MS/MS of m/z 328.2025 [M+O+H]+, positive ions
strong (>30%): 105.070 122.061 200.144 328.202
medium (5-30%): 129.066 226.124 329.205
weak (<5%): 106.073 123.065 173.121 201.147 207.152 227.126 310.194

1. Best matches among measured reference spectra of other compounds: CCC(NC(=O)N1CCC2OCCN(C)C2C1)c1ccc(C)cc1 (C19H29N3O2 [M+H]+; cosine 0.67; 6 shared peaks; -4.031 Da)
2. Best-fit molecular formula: C19H25N3O
3. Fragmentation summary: 310.194 C19H24N3O+; 122.061 C7H8NO+; 105.070 C8H9+
4. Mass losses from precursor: H2O (water) to 310.194
5. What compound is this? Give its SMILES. Cc1ccc(CN2CCC(NC(=O)c3cc(C)[nH]c3C)C2)cc1
6. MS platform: Bruker timsTOF Pro 2
7. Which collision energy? 20 eV
8. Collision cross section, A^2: 185.3
